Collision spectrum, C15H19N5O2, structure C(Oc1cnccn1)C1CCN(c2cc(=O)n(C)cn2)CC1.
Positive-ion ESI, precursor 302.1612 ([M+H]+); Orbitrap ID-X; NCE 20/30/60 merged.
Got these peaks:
strong (>30%): 206.1288 [C11H16N3O+]
medium (5-30%): 71.0603 96.0807 [C6H10N+] 98.0963 [C6H12N+] 109.0396 [C5H5N2O+] 138.0662 [C6H8N3O+] 152.0818 [C7H10N3O+] 165.1023 [C9H13N2O+] 302.1608 [C15H20N5O2+]
weak (<5%): 123.0440 149.0234 151.0752 206.0819
